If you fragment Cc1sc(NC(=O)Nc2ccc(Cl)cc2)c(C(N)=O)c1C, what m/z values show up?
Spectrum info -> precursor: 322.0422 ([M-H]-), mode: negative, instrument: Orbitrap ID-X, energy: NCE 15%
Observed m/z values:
126.038	8
135.056	14
169.043	100
195.022	3
322.041	5	C14H13ClN3O2S-
